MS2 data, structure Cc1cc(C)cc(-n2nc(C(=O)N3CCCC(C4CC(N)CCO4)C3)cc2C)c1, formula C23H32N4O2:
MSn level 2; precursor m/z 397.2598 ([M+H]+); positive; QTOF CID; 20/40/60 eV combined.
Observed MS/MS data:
213.103, 1.000 [C13H13N2O+]
397.262, 0.467 [C23H33N4O2+]
170.084, 0.105 [C11H10N2+]
169.076, 0.054 [C11H9N2+]
308.177, 0.051 [C19H22N3O+]
380.237, 0.027 [C23H30N3O2+]
379.250, 0.023 [C23H31N4O+]
231.114, 0.023 [C13H15N2O2+]
